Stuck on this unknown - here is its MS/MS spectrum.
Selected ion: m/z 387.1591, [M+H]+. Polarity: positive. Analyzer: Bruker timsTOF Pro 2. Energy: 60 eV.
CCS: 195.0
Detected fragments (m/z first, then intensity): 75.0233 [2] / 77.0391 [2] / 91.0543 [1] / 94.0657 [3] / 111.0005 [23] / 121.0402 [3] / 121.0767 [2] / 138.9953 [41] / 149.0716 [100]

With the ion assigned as [M+H]+, the free molecule has mass 387.1591 - 1.0073 = 386.1518.
The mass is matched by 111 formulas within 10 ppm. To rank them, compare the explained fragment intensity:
C13H23ClN10S +0.5 ppm, 100%
C15H20F2N6O4 +1.1 ppm, 100%
C17H26N2O6S +1.7 ppm, 100%
C18H22N6O2S -1.7 ppm, 100%
C20H23ClN4O2 +2.3 ppm, 100%
No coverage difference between C20H23ClN4O2 and C13H23ClN10S was observed; formula = C20H23ClN4O2 (+2.3 ppm, RDBE 11).
Working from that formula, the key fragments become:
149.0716 C8H9N2O+, loss of C12H15ClN2O
138.9953 C7H4ClO+, loss of C13H20N4O
121.0402 C6H5N2O+, loss of C14H19ClN2O
111.0005 C6H4Cl+, loss of C14H20N4O2
94.0657 C6H8N+, loss of C14H16ClN3O2
Proposed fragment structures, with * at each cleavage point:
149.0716 *C(=O)c1[nH]nc2c1CCCC2
138.9953 *C(=O)c1ccc(Cl)cc1
111.0005 *c1ccc(Cl)cc1
These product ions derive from O=C(c1ccc(Cl)cc1)N1CCCN(C(=O)c2[nH]nc3c2CCCC3)CC1, molecular formula C20H23ClN4O2.
